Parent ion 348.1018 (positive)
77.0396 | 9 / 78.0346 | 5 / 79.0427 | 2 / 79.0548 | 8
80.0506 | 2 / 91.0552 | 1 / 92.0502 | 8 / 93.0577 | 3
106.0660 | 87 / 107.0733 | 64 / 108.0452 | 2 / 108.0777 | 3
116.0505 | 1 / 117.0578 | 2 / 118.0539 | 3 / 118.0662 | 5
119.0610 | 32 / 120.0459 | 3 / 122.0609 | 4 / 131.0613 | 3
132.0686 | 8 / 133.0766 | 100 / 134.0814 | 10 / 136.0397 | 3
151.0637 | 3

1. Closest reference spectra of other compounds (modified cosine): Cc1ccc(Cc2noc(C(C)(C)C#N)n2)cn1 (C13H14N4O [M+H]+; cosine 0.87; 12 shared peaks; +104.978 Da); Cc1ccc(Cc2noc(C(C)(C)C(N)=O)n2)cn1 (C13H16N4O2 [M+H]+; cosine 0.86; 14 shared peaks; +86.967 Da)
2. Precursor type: [M+H]+
3. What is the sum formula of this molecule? C16H17N3O4S
4. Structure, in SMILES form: COC(=O)c1cc(S(=O)(=O)N2CCc3ccncc3C2)cnc1C
5. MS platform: Bruker timsTOF Pro 2
6. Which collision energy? 60 eV
7. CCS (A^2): 178.0
